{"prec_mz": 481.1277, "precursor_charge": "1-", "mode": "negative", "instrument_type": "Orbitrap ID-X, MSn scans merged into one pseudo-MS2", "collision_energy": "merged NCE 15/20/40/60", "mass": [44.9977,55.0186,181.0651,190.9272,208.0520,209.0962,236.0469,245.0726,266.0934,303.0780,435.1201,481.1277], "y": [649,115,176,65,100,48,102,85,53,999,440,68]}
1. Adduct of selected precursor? [M+HCOO]-
2. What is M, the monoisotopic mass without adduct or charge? 436.1289
3. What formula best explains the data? C22H25ClO7
4. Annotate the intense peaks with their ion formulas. 435.1201 C22H24ClO7-; 303.0780 C17H16ClO3-; 245.0726 C15H14ClO-; 181.0651 C13H9O-; 55.0186 C3H3O-
5. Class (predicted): Diphenylmethanes
6. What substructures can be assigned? alcohol, benzene ring, aryl chloride
7. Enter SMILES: CCOc1ccc(Cc2cc(C34OCC(CO)(O3)C(O)C(O)C4O)ccc2Cl)cc1
8. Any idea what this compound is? Ertugliflozin
